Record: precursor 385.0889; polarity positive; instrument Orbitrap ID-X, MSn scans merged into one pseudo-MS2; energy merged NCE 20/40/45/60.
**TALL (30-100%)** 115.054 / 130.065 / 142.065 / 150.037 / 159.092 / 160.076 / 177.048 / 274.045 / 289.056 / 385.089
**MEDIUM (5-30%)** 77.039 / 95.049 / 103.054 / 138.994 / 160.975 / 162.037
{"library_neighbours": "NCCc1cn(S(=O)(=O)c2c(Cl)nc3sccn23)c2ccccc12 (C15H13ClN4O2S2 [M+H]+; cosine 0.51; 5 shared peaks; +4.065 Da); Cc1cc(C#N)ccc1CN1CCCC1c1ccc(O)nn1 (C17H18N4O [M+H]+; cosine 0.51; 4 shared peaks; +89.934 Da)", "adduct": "[M+H]+", "candidate_formulas": "C19H17ClN4OS (+1.2 ppm), C15H18FN4O3PS (-1.3 ppm), C10H18Cl2N8O4 (-3.1 ppm), C11H22ClFO11 (-4.8 ppm), C11H20F3O9P (+5.0 ppm); 96 CHNOPSFCl formulas within 5 ppm", "formula": "C19H17ClN4OS", "fragments": "274.045 C15H13ClNS+, 177.048 C9H9N2S+, 160.076 C10H10NO+, 142.065 C10H8N+, 130.065 C9H8N+", "smiles": "Cc1sc2c(c1C)C(c1ccc(Cl)cc1)=NC(CC=O)c1nnc(C)n1-2", "name": "(+)-JQ-1-aldehyde"}
